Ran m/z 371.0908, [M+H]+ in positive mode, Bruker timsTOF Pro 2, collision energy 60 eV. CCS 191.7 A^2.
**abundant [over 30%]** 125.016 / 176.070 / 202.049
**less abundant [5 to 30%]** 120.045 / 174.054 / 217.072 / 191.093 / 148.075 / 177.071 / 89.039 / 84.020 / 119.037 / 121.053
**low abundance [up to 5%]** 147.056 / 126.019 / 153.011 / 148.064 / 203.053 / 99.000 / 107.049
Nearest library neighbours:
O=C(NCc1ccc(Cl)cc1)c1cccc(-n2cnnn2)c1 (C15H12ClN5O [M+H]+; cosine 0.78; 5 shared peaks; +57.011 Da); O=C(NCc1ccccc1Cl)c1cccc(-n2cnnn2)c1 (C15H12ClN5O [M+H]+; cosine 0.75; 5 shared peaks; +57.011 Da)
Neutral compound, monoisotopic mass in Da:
370.0833
Candidate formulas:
C18H15ClN4O3 (+0.7 ppm), C10H20FN6O2PS2 (+6.6 ppm), C21H19FOS2 (-7.1 ppm), C14H21Cl2FN2O4 (-7.3 ppm), C9H18ClF3N4O6 (-8.6 ppm); 157 CHNOPSFCl formulas within 10 ppm
Based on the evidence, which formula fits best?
C18H15ClN4O3
Which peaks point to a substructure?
125.016 = chlorobenzyl
Any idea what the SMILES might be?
N(C(=O)C1Cc2cc(Cl)ccc2O1)c1nnc(-c2ccccc2OC)[nH]1
